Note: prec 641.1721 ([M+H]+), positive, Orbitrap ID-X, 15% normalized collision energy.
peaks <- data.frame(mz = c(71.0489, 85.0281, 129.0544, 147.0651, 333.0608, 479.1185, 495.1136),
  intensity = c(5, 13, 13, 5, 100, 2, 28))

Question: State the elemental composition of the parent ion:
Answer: C28H33O17+
Question: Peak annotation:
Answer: 495.1136 C22H23O13+, 333.0608 C16H13O8+, 147.0651 C6H11O4+, 129.0544 C6H9O3+, 85.0281 C4H5O2+, 71.0489 C4H7O+
Question: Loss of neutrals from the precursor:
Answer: C6H10O4 (an anhydro-deoxyhexose) to 495.1136
Question: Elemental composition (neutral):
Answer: C28H32O17
Question: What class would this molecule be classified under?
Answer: Flavonoid glycosides
Question: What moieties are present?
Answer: phenol, alcohol, methoxy, glycoside, benzene ring
Question: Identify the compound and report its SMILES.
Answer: COc1cc(O)c2c(=O)c(OC3OC(C)C(O)C(O)C3O)c(-c3ccc(O)c(O)c3)oc2c1OC1OC(CO)C(O)C(O)C1O
